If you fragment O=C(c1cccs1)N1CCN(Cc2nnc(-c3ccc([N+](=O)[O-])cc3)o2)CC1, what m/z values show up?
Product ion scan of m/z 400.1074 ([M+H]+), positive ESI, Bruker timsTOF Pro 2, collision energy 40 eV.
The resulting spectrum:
(98.0845 3)
(110.9907 100)
(154.0329 35)
(180.0485 10)
(209.0749 98)
Collision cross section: 202.2
